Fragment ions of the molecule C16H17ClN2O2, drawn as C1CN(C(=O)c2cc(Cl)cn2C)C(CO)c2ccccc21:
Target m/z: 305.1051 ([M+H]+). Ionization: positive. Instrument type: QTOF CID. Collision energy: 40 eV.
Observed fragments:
productMz = 78.034, i = 0.07, assignment = C5H4N+
productMz = 87.000, i = 0.06
productMz = 114.011, i = 0.14, assignment = C5H5ClN+
productMz = 117.071, i = 0.04, assignment = C9H9+
productMz = 119.086, i = 0.04, assignment = C9H11+
productMz = 128.062, i = 0.03, assignment = C10H8+
productMz = 129.070, i = 0.10, assignment = C10H9+
productMz = 131.074, i = 0.02, assignment = C9H9N+
productMz = 142.006, i = 1.00, assignment = C6H5ClNO+
productMz = 146.097, i = 0.06, assignment = C10H12N+
CCS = 169.7
